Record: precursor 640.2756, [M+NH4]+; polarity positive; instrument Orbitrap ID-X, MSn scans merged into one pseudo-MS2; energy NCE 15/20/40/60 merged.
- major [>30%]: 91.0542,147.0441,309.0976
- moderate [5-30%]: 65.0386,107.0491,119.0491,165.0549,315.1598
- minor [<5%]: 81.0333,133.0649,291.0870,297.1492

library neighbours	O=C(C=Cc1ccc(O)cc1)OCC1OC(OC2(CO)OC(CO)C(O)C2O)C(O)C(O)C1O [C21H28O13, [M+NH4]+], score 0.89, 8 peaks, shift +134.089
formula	C34H38O11
class	Linear diarylheptanoids
smiles	c1cc(CCC(CC(=O)CCc2ccc(O)cc2)OC2OC(COC(=O)C=Cc3ccc(O)cc3)C(O)C(O)C2O)ccc1O
